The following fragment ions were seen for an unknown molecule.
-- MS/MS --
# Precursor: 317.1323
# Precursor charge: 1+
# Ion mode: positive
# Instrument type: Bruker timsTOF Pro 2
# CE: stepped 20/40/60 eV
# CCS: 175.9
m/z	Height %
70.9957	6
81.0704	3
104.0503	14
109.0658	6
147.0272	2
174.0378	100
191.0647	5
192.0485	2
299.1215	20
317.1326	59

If [M+H]+ is correct, the neutral compound is 317.1323 - 1.0073 = 316.1250 Da.
Mass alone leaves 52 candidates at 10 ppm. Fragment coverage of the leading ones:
C8H22FN6O2PS +1.2 ppm, 91%
C11H19F3N2O5 +1.3 ppm, 87%
C17H20N2O2S +1.5 ppm, 100%
C14H18F2N2O4 +4.9 ppm, 95%
C10H17FN8OS +6.4 ppm, 100%
Parsimony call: C17H20N2O2S (+1.5 ppm, RDBE 9) beats C10H17FN8OS, which covers the fragments equally but needs more heteroatom kinds.
Sub-formulas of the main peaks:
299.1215 C17H19N2OS+, loss of water (H2O)
191.0647 C10H11N2S+, loss of C7H10O2
174.0378 C10H8NS+, loss of C7H13NO2
109.0658 C7H9O+, loss of C10H12N2OS
104.0503 C7H6N+, loss of C10H15NO2S
Hence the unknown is O=C(O)C1CCCCC1NCc1csc(-c2ccccc2)n1, corresponding to C17H20N2O2S.
